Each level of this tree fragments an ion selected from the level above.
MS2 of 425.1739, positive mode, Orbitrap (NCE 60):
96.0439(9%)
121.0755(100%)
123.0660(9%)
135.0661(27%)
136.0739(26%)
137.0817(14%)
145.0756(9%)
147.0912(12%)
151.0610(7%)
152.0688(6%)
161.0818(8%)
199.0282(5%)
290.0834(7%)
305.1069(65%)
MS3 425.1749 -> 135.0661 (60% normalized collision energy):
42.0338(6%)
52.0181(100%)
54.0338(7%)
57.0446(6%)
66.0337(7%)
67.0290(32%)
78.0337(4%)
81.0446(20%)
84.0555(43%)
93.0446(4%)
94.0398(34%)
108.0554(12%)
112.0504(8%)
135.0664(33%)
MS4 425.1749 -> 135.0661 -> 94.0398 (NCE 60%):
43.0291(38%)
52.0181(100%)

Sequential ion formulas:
C21H25N6O2S+ -(C15H18N2O2S)-> C6H7N4+ -(C2H3N)-> C4H4N3+
- So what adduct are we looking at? [M+H]+
- Chemical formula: C21H24N6O2S
- Substance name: 5-(4-ETHYLBENZENESULFONYL)-2-[4-(PYRIDIN-2-YL)PIPERAZIN-1-YL]PYRIMIDIN-4-AMINE
- Compound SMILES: CCc1ccc(S(=O)(=O)c2cnc(N3CCN(c4ccccn4)CC3)nc2N)cc1
